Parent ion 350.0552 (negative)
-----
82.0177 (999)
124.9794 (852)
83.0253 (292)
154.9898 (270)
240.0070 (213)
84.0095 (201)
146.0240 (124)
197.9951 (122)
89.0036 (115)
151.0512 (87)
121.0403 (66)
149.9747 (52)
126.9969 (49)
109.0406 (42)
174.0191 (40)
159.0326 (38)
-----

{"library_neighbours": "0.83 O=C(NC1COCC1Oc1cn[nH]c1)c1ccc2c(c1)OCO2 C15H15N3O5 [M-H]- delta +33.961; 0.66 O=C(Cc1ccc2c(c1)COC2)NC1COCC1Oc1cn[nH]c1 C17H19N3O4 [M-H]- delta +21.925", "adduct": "[M-H]-", "neutral_mass": "351.0622", "candidate_formulas": "C15H14ClN3O5 (+0.8 ppm), C9H6F5N9O (+2.6 ppm), C9H18FNO10S (-3.0 ppm); 113 CHNOPSFCl formulas within 10 ppm", "formula": "C15H14ClN3O5", "fragments": "240.0070 C10H7ClNO4-, 154.9898 C7H4ClO2-, 124.9794 C6H2ClO-, 84.0095 C3H2NO2-, 83.0253 C3H3N2O-", "rdbe": "10", "smiles": "O=C(NC1COCC1Oc1cn[nH]c1)c1cc(Cl)c2c(c1)OCO2", "instrument": "Bruker timsTOF Pro 2", "collision_energy": "40 eV", "ccs": "179.4"}
